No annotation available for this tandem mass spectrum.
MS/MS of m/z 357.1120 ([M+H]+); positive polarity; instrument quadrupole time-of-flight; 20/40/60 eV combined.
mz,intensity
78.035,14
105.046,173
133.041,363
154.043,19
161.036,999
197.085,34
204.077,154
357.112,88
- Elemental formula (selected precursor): C18H18ClN4O2+
- Assign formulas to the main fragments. 204.077 C10H10N3O2+; 197.085 C10H14ClN2+; 105.046 C6H5N2+
- Which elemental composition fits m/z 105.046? C6H5N2+
- The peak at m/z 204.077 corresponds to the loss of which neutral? C8H8ClN
- Best-fit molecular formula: C18H17ClN4O2
- Sum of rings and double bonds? 12
- Proposed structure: c1cccc(C2CN(C(=O)c3ccc4[nH]c(=O)[nH]c4c3)CCN2)c1Cl
